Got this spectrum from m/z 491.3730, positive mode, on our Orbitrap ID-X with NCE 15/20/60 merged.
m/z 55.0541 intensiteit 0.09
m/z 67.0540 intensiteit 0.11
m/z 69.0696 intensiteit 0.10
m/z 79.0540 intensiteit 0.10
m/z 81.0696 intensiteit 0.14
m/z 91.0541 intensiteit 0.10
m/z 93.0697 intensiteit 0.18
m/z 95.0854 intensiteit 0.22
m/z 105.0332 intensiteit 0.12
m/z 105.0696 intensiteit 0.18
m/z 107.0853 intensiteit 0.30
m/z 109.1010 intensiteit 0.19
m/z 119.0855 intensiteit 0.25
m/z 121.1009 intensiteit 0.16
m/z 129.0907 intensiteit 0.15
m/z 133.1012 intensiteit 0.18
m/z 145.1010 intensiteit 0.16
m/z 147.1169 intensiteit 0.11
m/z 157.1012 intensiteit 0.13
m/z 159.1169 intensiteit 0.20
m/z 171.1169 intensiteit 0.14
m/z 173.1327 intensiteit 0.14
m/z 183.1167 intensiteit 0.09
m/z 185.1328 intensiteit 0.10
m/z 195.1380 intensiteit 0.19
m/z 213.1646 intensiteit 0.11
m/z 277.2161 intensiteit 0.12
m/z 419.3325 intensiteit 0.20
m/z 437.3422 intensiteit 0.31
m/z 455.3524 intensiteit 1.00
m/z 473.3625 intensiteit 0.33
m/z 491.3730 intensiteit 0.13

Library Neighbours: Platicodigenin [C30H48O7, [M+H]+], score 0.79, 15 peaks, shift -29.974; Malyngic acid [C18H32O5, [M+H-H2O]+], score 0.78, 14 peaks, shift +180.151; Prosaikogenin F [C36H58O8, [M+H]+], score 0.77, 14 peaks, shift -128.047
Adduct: [M+H-H2O]+
Neutral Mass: 508.3764
Candidate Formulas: C30H52O6 (-0.2 ppm), C24H45FN10O (+0.2 ppm), C21H46F2N10O2 (-2.0 ppm), C28H57FO2S2 (-4.2 ppm); 28 CHNOPSFCl formulas within 5 ppm
Formula: C30H52O6
Neutral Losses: H2O (water) to 473.3625; H4O2 (two waters) to 455.3524
Class: Triterpenoids
Np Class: Terpenoids > Triterpenoids > Lanostane, Tirucallane and Euphane triterpenoids
Smiles: C1(O)CC2(C)C3=C(CCC2C(C)(C)C1O)C1(C)CCC(C(CO)CCC(O)C(C)(C)O)C1(C)C(O)C3
Name: Fasciculol C
Reported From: Hypholoma fasciculare, Hypholoma lateritium
